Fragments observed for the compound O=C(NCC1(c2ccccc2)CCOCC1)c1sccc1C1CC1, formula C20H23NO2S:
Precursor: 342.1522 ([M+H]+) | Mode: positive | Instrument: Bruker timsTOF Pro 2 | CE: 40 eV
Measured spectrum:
77.039:2 = C6H5+, 79.055:6 = C6H7+, 91.055:5 = C7H7+, 123.027:100 = C7H7S+, 125.023:5, 129.071:4 = C10H9+, 151.022:51 = C8H7OS+, 153.019:3, 168.049:4 = C8H10NOS+
Collision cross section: 180.1
